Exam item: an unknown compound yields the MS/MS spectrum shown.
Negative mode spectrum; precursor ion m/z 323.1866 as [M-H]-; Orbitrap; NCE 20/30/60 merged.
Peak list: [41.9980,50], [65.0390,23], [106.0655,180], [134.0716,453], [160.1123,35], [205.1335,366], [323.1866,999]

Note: [M-H]- assumed; M = 323.1866 + 1.0073 = 324.1939 Da.
Candidate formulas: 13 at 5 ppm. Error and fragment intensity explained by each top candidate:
C12H21FN10 +1.3 ppm, 62%
C9H22F2N10O -2.3 ppm, 59%
C19H24N4O -3.5 ppm, 100%
C11H26ClFN8 -4.4 ppm, 35%
Peak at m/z 41.9980: consistent with CNO- from C19H24N4O, impossible for C12H21FN10.
Chosen: C19H24N4O. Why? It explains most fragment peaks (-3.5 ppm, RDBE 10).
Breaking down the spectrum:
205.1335 C12H17N2O-, loss of C7H6N2
160.1123 C11H14N-, loss of C8H9N3O
134.0716 C7H8N3-, loss of C12H15NO
106.0655 C7H8N-, loss of C12H15N3O
41.9980 CNO-, loss of C18H23N3; cyanate
Everything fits CCC(Nc1ccc(C)cc1C)C(=O)NN=Cc1cccc(C)n1, a C19H24N4O molecule.
